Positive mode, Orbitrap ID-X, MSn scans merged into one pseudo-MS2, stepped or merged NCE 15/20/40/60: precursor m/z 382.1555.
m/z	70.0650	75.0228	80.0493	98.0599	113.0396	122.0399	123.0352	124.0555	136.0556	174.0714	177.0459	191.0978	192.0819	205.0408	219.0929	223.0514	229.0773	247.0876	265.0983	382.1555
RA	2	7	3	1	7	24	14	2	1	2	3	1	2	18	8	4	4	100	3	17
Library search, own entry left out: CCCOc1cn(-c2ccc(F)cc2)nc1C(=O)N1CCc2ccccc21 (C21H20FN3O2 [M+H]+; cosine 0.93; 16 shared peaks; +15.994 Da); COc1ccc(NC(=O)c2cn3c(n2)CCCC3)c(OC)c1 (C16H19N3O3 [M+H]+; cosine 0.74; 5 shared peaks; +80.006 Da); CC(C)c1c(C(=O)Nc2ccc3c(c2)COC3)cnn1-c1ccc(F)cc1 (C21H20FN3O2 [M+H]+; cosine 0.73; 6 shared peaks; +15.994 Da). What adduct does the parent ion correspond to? [M+H]+. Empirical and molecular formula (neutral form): C21H20FN3O3. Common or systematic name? N-(3-acetylphenyl)-1-(4-fluorophenyl)-4-propoxy-1H-pyrazole-3-carboxamide. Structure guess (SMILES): CCCOc1cn(-c2ccc(F)cc2)nc1C(=O)Nc1cccc(C(C)=O)c1.
